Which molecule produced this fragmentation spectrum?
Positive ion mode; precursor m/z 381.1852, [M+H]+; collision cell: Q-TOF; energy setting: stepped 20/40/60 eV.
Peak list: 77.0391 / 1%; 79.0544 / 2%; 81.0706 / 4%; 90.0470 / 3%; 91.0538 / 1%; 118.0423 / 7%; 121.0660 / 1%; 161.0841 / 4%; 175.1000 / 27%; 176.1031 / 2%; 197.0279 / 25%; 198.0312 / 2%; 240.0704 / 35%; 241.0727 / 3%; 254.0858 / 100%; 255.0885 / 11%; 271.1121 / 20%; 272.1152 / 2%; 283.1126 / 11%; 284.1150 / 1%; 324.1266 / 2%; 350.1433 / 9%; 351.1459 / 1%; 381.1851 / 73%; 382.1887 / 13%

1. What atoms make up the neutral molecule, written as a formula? C19H28N2O4S
2. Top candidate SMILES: Cc1ccc(C(=O)N2CCN(C)C3(CCOCC3)CC2)cc1S(C)(=O)=O
